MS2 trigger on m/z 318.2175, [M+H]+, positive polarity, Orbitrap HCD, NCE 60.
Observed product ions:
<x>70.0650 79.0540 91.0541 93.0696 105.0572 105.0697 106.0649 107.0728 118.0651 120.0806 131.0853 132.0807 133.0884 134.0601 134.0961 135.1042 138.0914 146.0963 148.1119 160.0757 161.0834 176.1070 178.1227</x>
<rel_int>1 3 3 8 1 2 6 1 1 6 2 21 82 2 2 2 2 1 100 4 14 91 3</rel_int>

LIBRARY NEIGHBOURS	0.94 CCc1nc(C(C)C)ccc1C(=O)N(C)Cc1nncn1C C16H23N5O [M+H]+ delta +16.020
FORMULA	C18H27N3O2
SMILES	CCc1nc(C(C)C)ccc1C(=O)N1CCCN(C(C)=O)CC1
